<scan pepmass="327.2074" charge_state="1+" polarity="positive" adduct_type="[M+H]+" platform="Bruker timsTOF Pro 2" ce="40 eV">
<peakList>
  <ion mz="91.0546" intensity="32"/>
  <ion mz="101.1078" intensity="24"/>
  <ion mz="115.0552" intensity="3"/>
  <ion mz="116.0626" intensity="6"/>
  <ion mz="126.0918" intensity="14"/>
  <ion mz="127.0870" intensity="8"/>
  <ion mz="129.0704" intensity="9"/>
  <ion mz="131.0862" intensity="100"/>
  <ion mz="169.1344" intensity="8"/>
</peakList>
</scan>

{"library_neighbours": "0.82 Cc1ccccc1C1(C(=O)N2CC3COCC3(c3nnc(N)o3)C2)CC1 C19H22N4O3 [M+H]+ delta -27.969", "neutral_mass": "326.1994", "candidate_formulas": "C14H32Cl2N4 (-0.9 ppm), C20H26N2O2 (+2.1 ppm), C10H24F2N8O2 (+3.4 ppm), C15H27ClN6 (+4.8 ppm), C15H24F2N6 (-9.0 ppm); 27 CHNOPSFCl formulas within 10 ppm", "formula": "C20H26N2O2", "fragments": "131.0862 C10H11+, 129.0704 C10H9+, 126.0918 C7H12NO+, 101.1078 C5H13N2+, 91.0546 C7H7+", "diagnostic_ions": "91.0546 = benzyl/tropylium", "rdbe": "9", "smiles": "C1CC1C(=O)N1CCCN(C(=O)C(c2ccccc2)C2CC2)CC1", "name": "1-(4-cyclopropanecarbonyl-1,4-diazepan-1-yl)-2-cyclopropyl-2-phenylethan-1-one"}
